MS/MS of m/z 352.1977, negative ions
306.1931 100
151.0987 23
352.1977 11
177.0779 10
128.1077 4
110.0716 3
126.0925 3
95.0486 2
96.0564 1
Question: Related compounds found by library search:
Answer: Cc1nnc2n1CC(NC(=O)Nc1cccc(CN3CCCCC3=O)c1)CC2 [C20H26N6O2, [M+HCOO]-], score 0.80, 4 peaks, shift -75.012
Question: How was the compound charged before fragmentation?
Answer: [M+HCOO]-
Question: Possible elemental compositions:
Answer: C13H24F3N5 (+3.6 ppm), C15H25N5O2 (-4.3 ppm), C10H25N7O4 (+8.8 ppm); 10 CHNOPSFCl formulas within 10 ppm
Question: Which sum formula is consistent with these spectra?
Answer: C15H25N5O2
Question: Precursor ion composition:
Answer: C16H26N5O4-
Question: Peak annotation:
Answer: 306.1931 C15H24N5O2-; 177.0779 C8H9N4O-; 151.0987 C7H11N4-; 128.1077 C7H14NO-; 110.0716 C5H8N3-
Question: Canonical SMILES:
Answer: Cc1nc2n(n1)CC(NC(=O)NCC1CC(C)(C)CO1)CC2
Question: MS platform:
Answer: Bruker timsTOF Pro 2
Question: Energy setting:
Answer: 20/40/60 eV combined
Question: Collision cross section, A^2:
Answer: 193.2
